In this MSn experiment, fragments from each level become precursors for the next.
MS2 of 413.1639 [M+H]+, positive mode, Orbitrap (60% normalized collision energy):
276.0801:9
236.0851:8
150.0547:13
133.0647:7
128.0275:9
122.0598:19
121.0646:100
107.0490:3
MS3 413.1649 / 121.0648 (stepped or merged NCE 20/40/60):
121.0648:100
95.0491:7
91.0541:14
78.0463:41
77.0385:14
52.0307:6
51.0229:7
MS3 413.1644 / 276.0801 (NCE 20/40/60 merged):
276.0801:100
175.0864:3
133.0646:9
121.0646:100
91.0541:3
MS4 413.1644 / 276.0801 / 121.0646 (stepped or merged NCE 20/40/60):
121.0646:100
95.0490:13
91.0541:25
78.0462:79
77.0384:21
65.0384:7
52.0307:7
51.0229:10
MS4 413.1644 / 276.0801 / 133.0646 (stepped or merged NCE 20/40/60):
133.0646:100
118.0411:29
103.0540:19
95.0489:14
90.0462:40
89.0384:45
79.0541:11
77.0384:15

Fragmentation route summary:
C21H25N4O3S+, minus C13H16N4O2S gives C8H9O+
C21H25N4O3S+, minus C8H11NO gives C13H14N3O2S+, minus C5H5N3OS gives C8H9O+
{"formula": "C21H24N4O3S", "smiles": "CCOc1ccc(NC(=O)CSc2nnc(Cc3ccc(OC)cc3)n2C)cc1", "name": "N-(4-ethoxyphenyl)-2-{[5-(4-methoxybenzyl)-4-methyl-4H-1,2,4-triazol-3-yl]sulfanyl}acetamide"}
